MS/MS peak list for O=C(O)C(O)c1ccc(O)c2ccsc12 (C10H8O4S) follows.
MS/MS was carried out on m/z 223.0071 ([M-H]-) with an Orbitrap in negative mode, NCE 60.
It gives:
m/z	intensidad %
41.0027	3
56.9798	2
68.9975	13
82.9953	3
109.0109	22
120.0029	3
121.0107	7
133.0107	11
149.0054	33
177.0002	100
